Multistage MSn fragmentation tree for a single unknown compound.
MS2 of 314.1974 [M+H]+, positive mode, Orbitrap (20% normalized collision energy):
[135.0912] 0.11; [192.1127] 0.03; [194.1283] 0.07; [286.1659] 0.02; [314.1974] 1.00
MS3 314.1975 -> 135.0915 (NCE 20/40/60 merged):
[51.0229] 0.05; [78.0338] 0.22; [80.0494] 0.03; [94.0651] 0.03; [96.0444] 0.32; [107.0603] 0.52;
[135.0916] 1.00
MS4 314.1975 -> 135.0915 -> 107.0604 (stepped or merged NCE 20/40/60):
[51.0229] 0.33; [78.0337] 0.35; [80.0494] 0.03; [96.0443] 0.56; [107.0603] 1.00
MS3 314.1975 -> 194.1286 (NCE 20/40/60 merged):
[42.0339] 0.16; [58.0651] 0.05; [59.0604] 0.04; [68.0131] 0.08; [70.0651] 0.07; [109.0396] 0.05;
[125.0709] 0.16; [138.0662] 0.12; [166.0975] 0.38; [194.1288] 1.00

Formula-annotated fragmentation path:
C17H24N5O+ -(C9H13N3O)-> C8H11N2+ -(C2H4)-> C6H7N2+
C17H24N5O+ -(C7H8N2)-> C10H16N3O+
Q: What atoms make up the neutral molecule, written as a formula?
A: C17H23N5O
Q: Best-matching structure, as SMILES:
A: CCOc1cc(N2CCCN(c3ccccn3)CC2)nc(C)n1
